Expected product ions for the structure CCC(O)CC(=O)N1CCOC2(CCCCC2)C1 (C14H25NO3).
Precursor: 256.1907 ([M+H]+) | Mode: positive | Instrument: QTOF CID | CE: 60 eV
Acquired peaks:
95.086,100 <C7H11+>|93.070,33 <C7H9+>|91.055,22 <C7H7+>|79.054,13 <C6H7+>|77.039,29 <C6H5+>|70.029,17 <C3H4NO+>|67.054,78 <C5H7+>|65.039,20 <C5H5+>
CCS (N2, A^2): 159.8
